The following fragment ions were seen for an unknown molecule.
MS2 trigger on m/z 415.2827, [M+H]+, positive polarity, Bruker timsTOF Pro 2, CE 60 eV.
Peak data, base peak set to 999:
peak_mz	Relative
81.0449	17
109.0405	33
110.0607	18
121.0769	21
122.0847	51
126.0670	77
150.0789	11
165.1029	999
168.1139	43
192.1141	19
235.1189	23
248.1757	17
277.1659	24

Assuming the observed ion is [M+H]+, M is 415.2827 - 1.0073 = 414.2754 Da.
Taking C22H34N6O2 from the 47 candidates at 10 ppm (+2.7 ppm error, RDBE 9).
Explained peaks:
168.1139 C8H14N3O+, loss of C14H21N3O
165.1029 C9H13N2O+, loss of C13H22N4O
126.0670 C5H8N3O+, loss of C17H27N3O
122.0847 C7H10N2+, loss of C15H25N4O2
109.0405 C5H5N2O+, loss of C17H30N4O
Substructure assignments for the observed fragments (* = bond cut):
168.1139 *n1ncc(N(C)C(C)C)cc1=O
165.1029 *C(=O)c1cc(C(C)(C)C)nn1C
126.0670 *N(C)c1cnn(*)c(=O)c1
109.0405 *C(=O)c1cc(*)nn1C
Conclusion: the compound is CC(C)N(C)c1cnn(C2CCCN(C(=O)c3cc(C(C)(C)C)nn3C)C2)c(=O)c1, formula C22H34N6O2.
